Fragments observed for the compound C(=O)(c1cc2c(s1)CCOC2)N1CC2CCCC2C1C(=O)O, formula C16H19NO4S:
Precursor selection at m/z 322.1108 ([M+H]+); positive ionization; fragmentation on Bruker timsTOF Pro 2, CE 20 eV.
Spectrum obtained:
strong (>30%): 167.0167 [C8H7O2S+]
medium (5-30%): 322.1110 [C16H20NO4S+] 110.0968 [C7H12N+] 276.1053 [C15H18NO2S+] 169.0128
Ion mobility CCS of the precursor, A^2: 174.1
